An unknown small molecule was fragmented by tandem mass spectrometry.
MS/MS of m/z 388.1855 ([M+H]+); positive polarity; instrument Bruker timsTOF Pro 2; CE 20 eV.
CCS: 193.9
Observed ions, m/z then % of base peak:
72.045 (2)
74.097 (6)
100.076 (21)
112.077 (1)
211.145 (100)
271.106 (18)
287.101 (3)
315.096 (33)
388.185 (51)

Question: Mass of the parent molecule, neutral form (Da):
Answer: 387.1770
Question: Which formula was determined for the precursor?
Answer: C18H25F3N3O3+
Question: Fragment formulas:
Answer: 315.096 C14H14F3N2O3+; 271.106 C13H14F3N2O+; 100.076 C5H10NO+; 74.097 C4H12N+
Question: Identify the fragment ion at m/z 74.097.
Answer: C4H12N+
Question: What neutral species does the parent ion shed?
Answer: C4H11N (diethylamine) to 315.096
Question: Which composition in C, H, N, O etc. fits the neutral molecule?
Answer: C18H24F3N3O3
Question: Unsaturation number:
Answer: 7
Question: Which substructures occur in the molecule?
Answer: amide, urea, benzene ring, piperidine, trifluoromethyl
Question: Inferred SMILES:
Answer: c1cc(NC(=O)C2CCCN(C(=O)N(CC)CC)C2)ccc1OC(F)(F)F
